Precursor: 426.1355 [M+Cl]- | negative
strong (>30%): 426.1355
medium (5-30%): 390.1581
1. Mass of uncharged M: 391.1663
2. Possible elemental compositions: C15H31F2NO4S2 (-0.4 ppm), C20H26ClN3O3 (-0.4 ppm), C11H28ClFN7O3P (-0.7 ppm), C12H28Cl2FN7O2 (-1.2 ppm), C13H32Cl2N5O2P (-2.5 ppm); 48 CHNOPSFCl formulas within 5 ppm
3. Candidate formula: C20H26ClN3O3
4. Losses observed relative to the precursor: ClH (hydrogen chloride) to 390.1581
5. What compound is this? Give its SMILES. CC(C)N1CC(NC(=O)C2CCCN(C(=O)c3ccc(Cl)cc3)C2)CC1=O
6. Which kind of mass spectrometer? Orbitrap ID-X
7. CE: NCE 15/20/60 merged
